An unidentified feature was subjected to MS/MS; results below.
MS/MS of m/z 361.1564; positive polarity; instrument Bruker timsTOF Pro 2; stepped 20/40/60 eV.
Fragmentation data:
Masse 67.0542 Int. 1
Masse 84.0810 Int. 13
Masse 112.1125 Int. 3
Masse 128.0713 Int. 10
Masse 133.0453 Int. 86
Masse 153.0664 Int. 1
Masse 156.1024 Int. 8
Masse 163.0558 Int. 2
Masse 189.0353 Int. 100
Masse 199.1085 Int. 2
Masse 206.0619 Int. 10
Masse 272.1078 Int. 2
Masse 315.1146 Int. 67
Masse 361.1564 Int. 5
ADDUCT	[M+H]+
FORMULA	C19H21FN2O4
SMILES	CCOC(=O)N1CCC(NC(=O)c2ccc(-c3ccc(F)cc3)o2)CC1
